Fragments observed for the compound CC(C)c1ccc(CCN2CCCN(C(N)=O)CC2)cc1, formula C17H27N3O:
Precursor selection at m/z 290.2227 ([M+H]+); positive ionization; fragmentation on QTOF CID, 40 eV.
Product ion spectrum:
147.1174 <100%>
105.0703 <26%>
247.2170 <21%>
119.0862 <20%>
91.0547 <14%>
176.1430 <5%>
113.1074 <4%>
219.1855 <4%>
202.1596 <3%>
204.1747 <2%>
Collision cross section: 168.1
